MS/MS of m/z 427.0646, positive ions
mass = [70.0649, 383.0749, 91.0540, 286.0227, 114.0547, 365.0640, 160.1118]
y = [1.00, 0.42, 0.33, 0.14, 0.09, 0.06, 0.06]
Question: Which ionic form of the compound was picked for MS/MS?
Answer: [M+H]+
Question: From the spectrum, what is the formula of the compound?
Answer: C21H19BrN2O3
Question: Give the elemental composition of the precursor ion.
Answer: C21H20BrN2O3+
Question: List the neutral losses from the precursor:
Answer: CO2 (carbon dioxide) to 383.0749
Question: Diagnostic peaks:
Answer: 91.0540 = benzyl/tropylium, 70.0649 = pyrrolinium (proline/pyrrolidine immonium)
Question: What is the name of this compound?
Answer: benzyl 2-(5-bromo-1H-indole-3-carbonyl)pyrrolidine-1-carboxylate
Question: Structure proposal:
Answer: O=C(c1c[nH]c2ccc(Br)cc12)C1CCCN1C(=O)OCc1ccccc1
Question: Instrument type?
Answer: Orbitrap ID-X
Question: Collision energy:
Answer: NCE 15
